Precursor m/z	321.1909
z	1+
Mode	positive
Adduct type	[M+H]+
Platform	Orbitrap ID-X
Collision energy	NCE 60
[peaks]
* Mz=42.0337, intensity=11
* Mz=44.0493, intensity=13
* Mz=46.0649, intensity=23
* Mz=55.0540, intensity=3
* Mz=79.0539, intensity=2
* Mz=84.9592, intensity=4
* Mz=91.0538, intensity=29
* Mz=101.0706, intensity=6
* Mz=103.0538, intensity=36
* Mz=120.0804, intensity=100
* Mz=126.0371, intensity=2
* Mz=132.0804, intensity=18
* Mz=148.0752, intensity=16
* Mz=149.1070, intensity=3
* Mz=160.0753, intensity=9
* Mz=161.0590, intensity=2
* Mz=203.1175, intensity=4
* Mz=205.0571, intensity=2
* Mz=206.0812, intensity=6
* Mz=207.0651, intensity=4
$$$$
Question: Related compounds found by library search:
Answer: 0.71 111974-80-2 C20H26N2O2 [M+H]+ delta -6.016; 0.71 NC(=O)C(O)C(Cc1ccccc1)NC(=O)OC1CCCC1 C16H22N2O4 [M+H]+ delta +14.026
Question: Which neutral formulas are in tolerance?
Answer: C16H27ClF2N2 (+1.7 ppm), C16H32O2S2 (-2.3 ppm), C16H24N4O3 (-3.8 ppm); 12 CHNOPSFCl formulas within 5 ppm
Question: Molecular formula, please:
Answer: C16H24N4O3
Question: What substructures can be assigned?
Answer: amide, secondary amine, benzene ring
Question: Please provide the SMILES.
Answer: CC(NC(=O)CNC(C)(C(N)=O)c1ccccc1)C(=O)N(C)C
